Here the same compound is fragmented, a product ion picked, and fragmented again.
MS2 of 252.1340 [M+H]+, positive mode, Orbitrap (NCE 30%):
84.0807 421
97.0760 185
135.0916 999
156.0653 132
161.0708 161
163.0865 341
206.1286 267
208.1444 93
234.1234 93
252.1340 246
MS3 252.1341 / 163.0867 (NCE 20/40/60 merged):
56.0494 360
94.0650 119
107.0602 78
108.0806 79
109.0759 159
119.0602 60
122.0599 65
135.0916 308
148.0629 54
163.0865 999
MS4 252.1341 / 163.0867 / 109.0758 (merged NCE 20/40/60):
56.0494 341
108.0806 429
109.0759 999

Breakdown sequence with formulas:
C12H18N3O3+, minus C3H7NO2 gives C9H11N2O+, minus C3H2O gives C6H9N2+
Molecular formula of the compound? C12H17N3O3
Compound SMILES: CCN1C(=O)CC(C(=O)O)C1c1cnn(C)c1C
